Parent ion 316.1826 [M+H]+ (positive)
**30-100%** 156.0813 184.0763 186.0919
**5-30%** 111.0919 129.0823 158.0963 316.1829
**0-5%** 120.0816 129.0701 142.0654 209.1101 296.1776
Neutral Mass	315.1747
Formula	C18H22FN3O
Rdbe	9
Name	3-(6-fluoro-6-methyl-1,4-diazepane-1-carbonyl)-2,7-dimethylquinoline
Smiles	Cc1ccc2cc(C(=O)N3CCNCC(C)(F)C3)c(C)nc2c1
Instrument	Bruker timsTOF Pro 2
Collision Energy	40 eV
Ccs	174.2
